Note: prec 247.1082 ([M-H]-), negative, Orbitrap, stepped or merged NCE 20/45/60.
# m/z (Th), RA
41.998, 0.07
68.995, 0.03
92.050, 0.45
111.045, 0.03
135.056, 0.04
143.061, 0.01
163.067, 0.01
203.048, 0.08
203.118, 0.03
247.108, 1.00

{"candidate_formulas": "C8H17ClN6O (+1.0 ppm), C13H16N2O3 (-2.5 ppm), C13H19ClF2 (+4.6 ppm); 6 CHNOPSFCl formulas within 5 ppm", "formula": "C13H16N2O3", "precursor_ion": "C13H15N2O3-", "groups": "carboxylic acid, amide, pyridine", "smiles": "c1(C(=O)NC2CCC(C(=O)O)C2)ccc(C)nc1"}
